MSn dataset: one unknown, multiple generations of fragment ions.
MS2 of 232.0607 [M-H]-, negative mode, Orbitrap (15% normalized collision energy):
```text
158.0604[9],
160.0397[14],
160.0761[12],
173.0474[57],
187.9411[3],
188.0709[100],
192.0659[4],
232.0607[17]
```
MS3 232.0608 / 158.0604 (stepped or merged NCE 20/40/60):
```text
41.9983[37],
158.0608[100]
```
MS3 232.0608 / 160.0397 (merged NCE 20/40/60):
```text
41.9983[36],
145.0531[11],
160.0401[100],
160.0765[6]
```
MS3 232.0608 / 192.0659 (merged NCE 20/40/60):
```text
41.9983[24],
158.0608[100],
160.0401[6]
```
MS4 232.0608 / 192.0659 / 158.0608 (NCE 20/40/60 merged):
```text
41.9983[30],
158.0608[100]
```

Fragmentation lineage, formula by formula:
C12H10NO4-, minus C2H2O3 gives C10H8NO-
C12H10NO4-, minus C3H4O2 gives C9H6NO2-
C12H10NO4-, minus C2O gives C10H10NO3-, minus H2O2 gives C10H8NO-
Q: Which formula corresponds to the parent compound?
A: C12H11NO4
Q: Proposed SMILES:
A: Cc1ccc2c(c1)C(=O)N(C(C)C(=O)O)C2=O
